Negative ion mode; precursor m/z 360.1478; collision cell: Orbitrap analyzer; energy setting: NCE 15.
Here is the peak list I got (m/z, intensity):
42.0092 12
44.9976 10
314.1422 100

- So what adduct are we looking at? [M+HCOO]-
- Assign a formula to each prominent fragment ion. 314.1422 C16H17FN5O-
- Formula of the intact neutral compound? C16H18FN5O
- What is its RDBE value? 10
- Please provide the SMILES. CCCCn1nnnc1NCc1ccc(-c2ccc(F)cc2)o1
